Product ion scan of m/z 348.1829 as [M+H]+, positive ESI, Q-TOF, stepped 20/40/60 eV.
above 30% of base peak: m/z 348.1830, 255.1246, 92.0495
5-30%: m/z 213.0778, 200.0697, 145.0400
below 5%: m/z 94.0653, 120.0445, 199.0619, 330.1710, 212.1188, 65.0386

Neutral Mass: 347.1746
Precursor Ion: C20H22N5O+
Fragments: 330.1710 C20H20N5+, 255.1246 C14H15N4O+, 213.0778 C11H9N4O+, 200.0697 C10H8N4O+, 199.0619 C10H7N4O+, 120.0445 C7H6NO+, 94.0653 C6H8N+, 92.0495 C6H6N+
Neutral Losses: H2O (water) to 330.1710
Formula: C20H21N5O
Rdbe: 13
Groups: amide, benzene ring, pyridine
Smiles: Cc1cccc(C(=O)Nc2cccc(-c3nnc4n3CCCCC4)c2)n1
